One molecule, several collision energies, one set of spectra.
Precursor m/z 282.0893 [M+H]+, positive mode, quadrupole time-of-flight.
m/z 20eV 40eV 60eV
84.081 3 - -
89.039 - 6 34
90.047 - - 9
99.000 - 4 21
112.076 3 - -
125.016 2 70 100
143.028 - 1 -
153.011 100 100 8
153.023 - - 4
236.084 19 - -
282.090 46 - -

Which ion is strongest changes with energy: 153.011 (C8H6ClO+) at the low end, 125.016 (C7H6Cl+) at the high end.
Identify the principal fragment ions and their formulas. 236.084 C13H15ClNO+, 153.011 C8H6ClO+, 125.016 C7H6Cl+, 89.039 C7H5+
What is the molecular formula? C14H16ClNO3
Structure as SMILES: C1CN(C(=O)c2ccc(C)c(Cl)c2)CC1(C)C(=O)O
Common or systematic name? 1-(3-chloro-4-methylbenzoyl)-3-methylpyrrolidine-3-carboxylic acid
